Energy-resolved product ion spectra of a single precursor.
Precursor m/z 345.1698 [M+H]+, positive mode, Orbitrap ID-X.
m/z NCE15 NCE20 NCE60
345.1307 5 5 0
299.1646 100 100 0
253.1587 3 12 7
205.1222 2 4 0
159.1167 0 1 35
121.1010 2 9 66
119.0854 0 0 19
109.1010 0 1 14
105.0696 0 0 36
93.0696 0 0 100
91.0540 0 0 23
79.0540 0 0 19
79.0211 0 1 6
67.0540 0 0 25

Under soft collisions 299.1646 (C19H23O3+) leads; under hard collisions 93.0696 (C7H9+) leads.
Main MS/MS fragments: 299.1646 C19H23O3+; 253.1587 C18H21O+; 159.1167 C12H15+; 121.1010 C9H13+; 119.0854 C9H11+; 109.1010 C8H13+; 105.0696 C8H9+; 93.0696 C7H9+
What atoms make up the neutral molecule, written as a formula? C20H24O5
Natural-product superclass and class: Terpenoids / Diterpenoids
Structure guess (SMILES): CC1CCC2(C)C3(C)CCC2(OC3=O)C12CC(c1ccoc1)OC2=O
What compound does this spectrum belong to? Isochiliolide lactone
